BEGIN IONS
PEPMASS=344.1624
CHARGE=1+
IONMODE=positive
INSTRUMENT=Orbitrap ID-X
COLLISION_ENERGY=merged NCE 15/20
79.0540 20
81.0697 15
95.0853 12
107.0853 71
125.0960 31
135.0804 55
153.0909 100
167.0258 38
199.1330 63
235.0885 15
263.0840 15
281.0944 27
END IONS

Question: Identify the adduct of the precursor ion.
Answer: [M+NH4]+
Question: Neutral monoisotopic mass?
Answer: 326.1285
Question: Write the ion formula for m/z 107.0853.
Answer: C8H11+
Question: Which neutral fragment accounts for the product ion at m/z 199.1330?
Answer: C6H8ClNO
Question: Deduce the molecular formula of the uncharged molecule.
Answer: C17H23ClO4
Question: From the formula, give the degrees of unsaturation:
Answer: 6
Question: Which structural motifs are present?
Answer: ester, benzene ring, aryl chloride, epoxide
Question: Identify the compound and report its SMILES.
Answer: CCOC(=O)C1(CCCCCCOc2ccc(Cl)cc2)CO1
Question: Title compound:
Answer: Etomoxir
